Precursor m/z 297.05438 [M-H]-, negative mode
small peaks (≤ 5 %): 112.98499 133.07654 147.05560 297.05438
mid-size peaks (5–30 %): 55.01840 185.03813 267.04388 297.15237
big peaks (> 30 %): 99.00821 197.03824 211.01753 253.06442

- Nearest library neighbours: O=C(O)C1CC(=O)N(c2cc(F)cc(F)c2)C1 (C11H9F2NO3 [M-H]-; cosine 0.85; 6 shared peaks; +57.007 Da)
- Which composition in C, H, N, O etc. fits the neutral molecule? C12H14N2O5S
- Can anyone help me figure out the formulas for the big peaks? 253.06442 C11H13N2O3S-; 211.01753 C8H7N2O3S-; 99.00821 C4H3O3-
- Compute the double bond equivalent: 7
- Does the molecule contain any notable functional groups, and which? carboxylic acid, lactam, sulfonamide, benzene ring
- Proposed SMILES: O=C1CC(C(=O)O)CN1c1ccc(S(=O)(=O)NC)cc1
- Which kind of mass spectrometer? Orbitrap ID-X
- Collision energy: NCE 30%
